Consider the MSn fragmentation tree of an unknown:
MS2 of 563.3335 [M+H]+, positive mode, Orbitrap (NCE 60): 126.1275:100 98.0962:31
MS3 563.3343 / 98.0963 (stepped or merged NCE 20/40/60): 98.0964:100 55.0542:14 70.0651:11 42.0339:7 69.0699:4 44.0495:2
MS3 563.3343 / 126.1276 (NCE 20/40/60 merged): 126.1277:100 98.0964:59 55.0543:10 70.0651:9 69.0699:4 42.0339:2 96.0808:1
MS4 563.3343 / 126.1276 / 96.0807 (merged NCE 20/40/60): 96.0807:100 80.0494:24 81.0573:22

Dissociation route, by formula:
C31H43N6O4+, minus C25H31N5O4 gives C6H12N+
C31H43N6O4+, minus C23H27N5O4 gives C8H16N+, minus C2H6 gives C6H10N+
Formula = C31H42N6O4
Smiles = COc1cc2c(N3CCN(C(=O)Nc4ccc(OC(C)C)cc4)CC3)ncnc2cc1OCCCN1CCCCC1
Name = Tandutinib
